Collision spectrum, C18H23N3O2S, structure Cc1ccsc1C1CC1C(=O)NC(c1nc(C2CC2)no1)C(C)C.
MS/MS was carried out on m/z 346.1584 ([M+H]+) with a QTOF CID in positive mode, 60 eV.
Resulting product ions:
| No. | m/z (Th) | Abund |
| --- | --- | --- |
| 1 | 97.0113 | 100 |
| 2 | 150.0140 | 71 |
| 3 | 103.0548 | 62 |
| 4 | 137.0425 | 60 |
| 5 | 131.0498 | 51 |
| 6 | 122.0191 | 42 |
| 7 | 104.0623 | 34 |
| 8 | 132.0571 | 30 |
| 9 | 91.0548 | 29 |
| 10 | 77.0395 | 23 |
| 11 | 135.0269 | 20 |
| 12 | 93.0704 | 14 |
| 13 | 147.0269 | 12 |
| 14 | 121.0114 | 11 |
| 15 | 78.0468 | 8 |
| 16 | 109.0112 | 8 |
